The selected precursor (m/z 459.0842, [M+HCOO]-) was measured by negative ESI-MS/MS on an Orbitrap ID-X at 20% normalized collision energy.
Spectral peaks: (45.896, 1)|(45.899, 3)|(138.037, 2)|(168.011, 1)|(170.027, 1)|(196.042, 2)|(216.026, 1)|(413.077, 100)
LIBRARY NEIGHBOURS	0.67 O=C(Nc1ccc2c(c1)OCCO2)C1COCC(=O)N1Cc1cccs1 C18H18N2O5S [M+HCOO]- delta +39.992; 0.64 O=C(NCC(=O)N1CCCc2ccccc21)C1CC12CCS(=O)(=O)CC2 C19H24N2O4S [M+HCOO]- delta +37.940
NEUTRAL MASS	414.0861
FORMULA	C18H17F3N2O4S
PRECURSOR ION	C19H18F3N2O6S-
NEUTRAL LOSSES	CH2O2 (formic acid from the adduct) to 413.077
SMILES	O=C1COCC(C(=O)NCc2ccc(OC(F)(F)F)cc2)N1Cc1cccs1
